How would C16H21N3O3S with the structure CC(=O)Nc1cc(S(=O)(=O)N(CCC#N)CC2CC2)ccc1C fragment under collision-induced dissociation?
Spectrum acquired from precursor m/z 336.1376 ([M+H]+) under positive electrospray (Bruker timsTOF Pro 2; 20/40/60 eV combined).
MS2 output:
strong (>30%): 106.066 [C7H8N+] 148.077 [C9H10NO+] 212.039 [C9H10NO3S+] 336.135 [C16H22N3O3S+]
medium (5-30%): 77.040 [C6H5+] 79.055 [C6H7+] 107.050 158.098 170.027 [C7H8NO2S+] 176.081 240.080 [C10H14N3O2S+] 241.064 [C10H13N2O3S+] 282.091 [C12H16N3O3S+]
weak (<5%): 96.081 [C6H10N+] 104.051 [C7H6N+] 108.081 [C7H10N+] 130.066 [C9H8N+] 143.074 215.082 230.049 [C12H10N2OS+]
Collision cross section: 181.8
